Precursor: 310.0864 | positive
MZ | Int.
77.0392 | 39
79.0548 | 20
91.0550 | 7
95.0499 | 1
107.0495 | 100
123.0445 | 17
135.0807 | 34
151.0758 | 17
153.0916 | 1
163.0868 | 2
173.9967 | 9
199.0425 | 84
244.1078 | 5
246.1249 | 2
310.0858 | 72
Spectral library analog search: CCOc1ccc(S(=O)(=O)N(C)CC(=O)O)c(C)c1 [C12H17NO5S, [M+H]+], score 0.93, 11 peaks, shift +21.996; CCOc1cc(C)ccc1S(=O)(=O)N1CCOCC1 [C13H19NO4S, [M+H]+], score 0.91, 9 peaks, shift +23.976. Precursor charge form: [M+H]+. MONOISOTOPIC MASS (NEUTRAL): 309.0783. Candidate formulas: C16H14F3NS (-2.5 ppm), C13H15N3O4S (+2.6 ppm), C16H12ClN5 (+3.2 ppm), C13H15F4NOS (-6.2 ppm), C15H16ClNO4 (+7.6 ppm); 57 CHNOPSFCl formulas within 10 ppm. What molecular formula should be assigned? C13H15N3O4S. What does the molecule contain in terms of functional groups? sulfonamide, benzene ring. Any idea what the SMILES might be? CCOc1ccc(S(=O)(=O)Nc2ccc(O)nn2)c(C)c1. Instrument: Bruker timsTOF Pro 2. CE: stepped 20/40/60 eV. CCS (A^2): 172.6.
